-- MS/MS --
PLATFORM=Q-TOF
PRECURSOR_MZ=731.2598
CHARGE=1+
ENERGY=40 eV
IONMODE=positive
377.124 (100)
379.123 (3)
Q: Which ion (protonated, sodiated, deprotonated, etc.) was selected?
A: [2M+Na]+
Q: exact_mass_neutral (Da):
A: 354.1346
Q: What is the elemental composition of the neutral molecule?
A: C17H23ClN2O4
